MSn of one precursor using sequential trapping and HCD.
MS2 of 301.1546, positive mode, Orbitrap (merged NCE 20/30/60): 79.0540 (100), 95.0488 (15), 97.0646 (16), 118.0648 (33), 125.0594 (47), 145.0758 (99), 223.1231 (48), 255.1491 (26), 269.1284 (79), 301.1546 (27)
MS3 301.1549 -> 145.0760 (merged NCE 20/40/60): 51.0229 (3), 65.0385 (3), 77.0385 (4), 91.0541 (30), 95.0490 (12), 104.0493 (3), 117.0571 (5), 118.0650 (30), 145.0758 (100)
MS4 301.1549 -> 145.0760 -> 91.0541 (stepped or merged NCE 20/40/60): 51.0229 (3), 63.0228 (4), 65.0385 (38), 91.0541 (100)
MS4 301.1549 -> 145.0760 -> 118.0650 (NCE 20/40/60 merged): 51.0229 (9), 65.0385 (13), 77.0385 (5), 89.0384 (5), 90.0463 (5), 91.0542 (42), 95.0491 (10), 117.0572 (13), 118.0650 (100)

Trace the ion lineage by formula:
C17H21N2O3+ -(C8H12O3)-> C9H9N2+ -(C2H2N2)-> C7H7+
C17H21N2O3+ -(C8H12O3)-> C9H9N2+ -(CHN)-> C8H8N+
{"adduct": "[M+H]+", "formula": "C17H20N2O3", "smiles": "COC1CCC(C(=O)O)(n2cc(-c3ccccc3)cn2)CC1"}
